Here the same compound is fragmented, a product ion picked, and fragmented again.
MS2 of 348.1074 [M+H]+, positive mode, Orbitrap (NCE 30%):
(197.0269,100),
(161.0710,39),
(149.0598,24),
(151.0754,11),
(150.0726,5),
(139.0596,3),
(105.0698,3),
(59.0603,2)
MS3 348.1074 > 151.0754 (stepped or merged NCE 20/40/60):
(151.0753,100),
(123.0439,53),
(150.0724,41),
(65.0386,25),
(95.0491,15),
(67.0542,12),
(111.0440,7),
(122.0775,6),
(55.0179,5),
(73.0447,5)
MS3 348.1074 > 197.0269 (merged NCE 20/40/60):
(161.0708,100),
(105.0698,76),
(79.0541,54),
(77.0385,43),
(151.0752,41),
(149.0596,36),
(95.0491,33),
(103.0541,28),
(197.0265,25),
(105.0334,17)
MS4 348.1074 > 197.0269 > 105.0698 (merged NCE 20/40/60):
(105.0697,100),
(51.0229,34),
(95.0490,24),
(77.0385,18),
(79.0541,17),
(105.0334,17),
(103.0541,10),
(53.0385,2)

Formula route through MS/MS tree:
C15H20F2NO4S+ -(C6H11F2NO)-> C9H9O3S+ -(CO3S)-> C8H9+
{"formula": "C15H19F2NO4S", "smiles": "O=S(=O)(c1ccc2c(c1)CCCO2)N1CCOCC1CC(F)F"}
